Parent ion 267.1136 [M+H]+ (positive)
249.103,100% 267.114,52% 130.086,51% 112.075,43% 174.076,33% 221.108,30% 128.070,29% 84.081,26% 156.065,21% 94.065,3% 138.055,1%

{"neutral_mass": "266.1067", "candidate_formulas": "C11H17F3N2S (-0.5 ppm), C13H15FN2O3 (-1.3 ppm), C7H16FN6O2P (+2.6 ppm), C8H15F5N2O2 (+3.6 ppm), C15H19ClO2 (-3.9 ppm); 10 CHNOPSFCl formulas within 5 ppm", "formula": "C13H15FN2O3", "rdbe": "7", "smiles": "O=C(Nc1ccccc1F)N1CCCC(C(=O)O)C1", "instrument": "Orbitrap ID-X", "collision_energy": "NCE 20"}
